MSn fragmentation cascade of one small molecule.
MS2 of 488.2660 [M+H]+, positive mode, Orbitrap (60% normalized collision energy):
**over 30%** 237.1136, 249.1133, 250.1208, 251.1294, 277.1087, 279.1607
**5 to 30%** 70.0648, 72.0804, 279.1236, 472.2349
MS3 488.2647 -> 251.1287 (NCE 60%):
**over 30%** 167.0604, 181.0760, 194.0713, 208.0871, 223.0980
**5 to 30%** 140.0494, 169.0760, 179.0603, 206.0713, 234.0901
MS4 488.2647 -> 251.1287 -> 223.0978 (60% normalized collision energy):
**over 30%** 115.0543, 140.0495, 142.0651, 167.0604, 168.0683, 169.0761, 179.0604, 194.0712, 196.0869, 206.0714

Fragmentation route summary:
C28H34N5O3+ -(C13H19NO3)-> C15H15N4+ -(C2H4)-> C13H11N4+
Elemental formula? C28H33N5O3. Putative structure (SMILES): CCN(CC)c1ncnc2c(-c3ccccc3)cn(CC(=O)NCCc3ccc(OC)c(OC)c3)c12. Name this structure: 2-[4-(diethylamino)-7-phenyl-5H-pyrrolo[3,2-d]pyrimidin-5-yl]-N-[2-(3,4-dimethoxyphenyl)ethyl]acetamide.
